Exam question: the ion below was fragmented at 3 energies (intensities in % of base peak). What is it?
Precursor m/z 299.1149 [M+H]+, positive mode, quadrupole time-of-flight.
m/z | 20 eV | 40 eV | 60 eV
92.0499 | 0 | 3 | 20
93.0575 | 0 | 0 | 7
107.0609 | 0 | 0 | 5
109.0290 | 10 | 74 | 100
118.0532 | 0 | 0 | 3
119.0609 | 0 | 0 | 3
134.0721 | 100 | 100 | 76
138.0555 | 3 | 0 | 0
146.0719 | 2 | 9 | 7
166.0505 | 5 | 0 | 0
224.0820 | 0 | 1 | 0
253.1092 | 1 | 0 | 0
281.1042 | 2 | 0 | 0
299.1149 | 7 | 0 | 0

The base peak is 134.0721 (C7H8N3+) when the collision energy is low and 109.0290 (C6H5O2+) when it is high.
{"fragments": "134.0721 C7H8N3+; 109.0290 C6H5O2+; 92.0499 C6H6N+", "formula": "C15H14N4O3", "smiles": "Cc1occc1C(=O)NCC(=O)Nc1nc2ccccc2[nH]1"}
